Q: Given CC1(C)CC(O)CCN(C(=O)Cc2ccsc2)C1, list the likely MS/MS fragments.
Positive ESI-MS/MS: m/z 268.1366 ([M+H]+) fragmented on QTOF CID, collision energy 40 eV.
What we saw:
over 30%:
97.012 [C5H5S+] / 126.129 [C8H16N+]
5 to 30%:
109.102 [C8H13+] / 144.139 [C8H18NO+]
up to 5%:
98.097 [C6H12N+]
